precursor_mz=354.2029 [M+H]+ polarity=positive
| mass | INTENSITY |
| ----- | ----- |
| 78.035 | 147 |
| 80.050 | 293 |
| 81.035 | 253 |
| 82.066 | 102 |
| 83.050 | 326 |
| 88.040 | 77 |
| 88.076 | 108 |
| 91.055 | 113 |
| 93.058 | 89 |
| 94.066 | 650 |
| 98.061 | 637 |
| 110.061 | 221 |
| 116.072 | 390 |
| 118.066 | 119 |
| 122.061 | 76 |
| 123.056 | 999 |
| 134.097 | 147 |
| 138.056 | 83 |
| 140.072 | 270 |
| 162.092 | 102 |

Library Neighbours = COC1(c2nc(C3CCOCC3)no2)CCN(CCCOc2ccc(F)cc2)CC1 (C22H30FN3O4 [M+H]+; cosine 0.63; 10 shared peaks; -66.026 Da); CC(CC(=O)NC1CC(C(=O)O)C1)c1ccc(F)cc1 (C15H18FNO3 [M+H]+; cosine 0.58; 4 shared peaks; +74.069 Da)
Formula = C17H27N3O5
Rdbe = 6
Groups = ester; methoxy; tertiary amine; piperidine
Smiles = C(=O)(CN1CCC(OC)(c2nc(C3CCOCC3)no2)CC1)OCC
Instrument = Bruker timsTOF Pro 2
Collision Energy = 60 eV
Ccs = 193.9
